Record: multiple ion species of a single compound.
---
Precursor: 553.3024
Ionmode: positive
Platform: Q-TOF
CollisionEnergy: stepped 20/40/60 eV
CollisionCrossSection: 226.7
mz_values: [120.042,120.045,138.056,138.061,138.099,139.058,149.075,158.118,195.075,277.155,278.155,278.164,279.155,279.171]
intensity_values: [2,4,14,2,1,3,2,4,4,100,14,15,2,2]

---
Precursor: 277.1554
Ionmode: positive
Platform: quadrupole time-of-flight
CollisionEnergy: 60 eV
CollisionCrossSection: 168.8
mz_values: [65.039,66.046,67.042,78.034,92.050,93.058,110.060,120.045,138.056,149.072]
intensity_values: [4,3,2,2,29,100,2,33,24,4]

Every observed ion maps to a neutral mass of 276.1476 from 553.3024 as [2M+H]+; 276.1481 from 277.1554 as [M+H]+.
Neutral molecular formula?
C15H20N2O3
Assigned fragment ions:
from the [2M+H]+ precursor, 277.155 C15H21N2O3+; 195.075 C9H11N2O3+; 158.118 C8H16NO2+; 138.056 C7H8NO2+; 120.045 C7H6NO+
Deduced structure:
O=C(O)CN(C(=O)Cc1cccnc1)C1CCCCC1
Name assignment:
2-[N-cyclohexyl-2-(pyridin-3-yl)acetamido]acetic acid
